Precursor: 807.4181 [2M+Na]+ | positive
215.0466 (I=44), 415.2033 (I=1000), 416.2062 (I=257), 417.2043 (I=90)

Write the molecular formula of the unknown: C21H32N2O3S
Molecular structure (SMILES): CC(C)(C)c1ccc(C2(NC(=O)CN3CCS(=O)(=O)CC3)CCCC2)cc1
Instrument: Bruker timsTOF Pro 2
CE: 20/40/60 eV combined
Collision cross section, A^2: 280.3
